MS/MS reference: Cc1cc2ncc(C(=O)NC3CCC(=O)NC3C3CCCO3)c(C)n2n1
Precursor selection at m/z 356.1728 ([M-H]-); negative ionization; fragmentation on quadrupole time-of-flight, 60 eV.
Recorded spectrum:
146.073:1.00
145.064:0.09
131.048:0.31
130.041:0.06
119.061:0.06
118.065:0.03
117.045:0.04
116.050:0.33
106.041:0.10
103.043:0.11
96.057:0.07
93.046:0.03
91.031:0.06
Ion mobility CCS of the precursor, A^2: 191.4
